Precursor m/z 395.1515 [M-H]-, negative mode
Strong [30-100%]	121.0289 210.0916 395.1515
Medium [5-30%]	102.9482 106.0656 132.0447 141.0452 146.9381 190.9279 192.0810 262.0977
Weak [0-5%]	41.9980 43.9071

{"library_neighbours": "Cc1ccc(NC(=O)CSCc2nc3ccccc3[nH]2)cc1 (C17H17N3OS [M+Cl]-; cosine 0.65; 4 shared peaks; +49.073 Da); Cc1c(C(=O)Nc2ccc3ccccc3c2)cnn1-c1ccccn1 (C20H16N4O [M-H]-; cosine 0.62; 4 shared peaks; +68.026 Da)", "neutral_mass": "396.1586", "candidate_formulas": "C24H20N4O2 (+0.4 ppm), C16H24N6O4S (+2.0 ppm), C20H29Cl2F3 (-2.7 ppm); 66 CHNOPSFCl formulas within 5 ppm", "formula": "C24H20N4O2", "groups": "amide; benzene ring; pyrazole", "smiles": "Cc1ccccc1NC(=O)c1cnn(-c2ccccc2)c1NC(=O)c1ccccc1", "instrument": "Orbitrap ID-X", "collision_energy": "merged NCE 20/45/60"}
